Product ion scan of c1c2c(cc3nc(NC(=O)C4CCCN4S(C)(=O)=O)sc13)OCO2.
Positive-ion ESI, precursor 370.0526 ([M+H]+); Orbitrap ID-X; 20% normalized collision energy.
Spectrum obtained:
high: 148.0425 370.0516. mid: 195.0222 70.0650. low: 292.0749.
